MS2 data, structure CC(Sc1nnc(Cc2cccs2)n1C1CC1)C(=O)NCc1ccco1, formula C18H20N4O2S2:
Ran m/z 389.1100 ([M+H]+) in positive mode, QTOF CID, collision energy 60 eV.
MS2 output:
Peak m/z | rel. int. (%) | annotation
77.0388 | 4 | 
79.0542 | 5 | 
81.0335 | 100 | C5H5O+
85.0107 | 8 | C4H5S+
95.0490 | 6 | 
97.0108 | 83 | C5H5S+
99.0049 | 6 | 
114.0122 | 6 | 
123.0265 | 9 | 
137.0424 | 21 | 
140.0280 | 10 | C5H6N3S+
264.0629 | 4 | C12H14N3S2+
CCS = 193.0
